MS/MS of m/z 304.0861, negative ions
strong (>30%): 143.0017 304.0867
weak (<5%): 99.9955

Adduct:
[M-H]-
Provide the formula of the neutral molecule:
C15H16ClN3O2
Elemental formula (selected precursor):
C15H15ClN3O2-
Main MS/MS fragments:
143.0017 C5H4ClN2O-
Suggested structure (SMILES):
O=C(NC1CCCOC1c1ccncc1)c1cc(Cl)c[nH]1
Record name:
4-chloro-N-[(2R,3S)-2-(pyridin-4-yl)oxan-3-yl]-1H-pyrrole-2-carboxamide
Instrument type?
Bruker timsTOF Pro 2
Energy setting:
20 eV
CCS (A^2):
172.4
